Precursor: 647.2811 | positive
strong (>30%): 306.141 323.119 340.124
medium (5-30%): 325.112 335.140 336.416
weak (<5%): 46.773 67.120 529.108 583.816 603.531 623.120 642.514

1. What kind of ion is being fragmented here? [2M+Na]+
2. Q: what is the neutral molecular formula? C18H20N2O3
3. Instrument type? Bruker timsTOF Pro 2
4. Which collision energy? 20 eV
5. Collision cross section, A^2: 238.9
